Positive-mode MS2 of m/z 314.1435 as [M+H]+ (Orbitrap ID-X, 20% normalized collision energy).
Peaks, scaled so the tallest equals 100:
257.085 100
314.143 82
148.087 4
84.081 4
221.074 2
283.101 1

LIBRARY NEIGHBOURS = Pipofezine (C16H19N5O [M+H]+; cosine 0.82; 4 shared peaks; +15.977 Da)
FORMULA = C16H19N5S
FRAGMENTS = 257.085 C13H13N4S+; 84.081 C5H10N+
GROUPS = tertiary amine; pyridine; piperazine; thiophene; pyrimidine
SMILES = Cc1cc(C)c2c(n1)sc1c(N3CCN(C)CC3)ncnc12
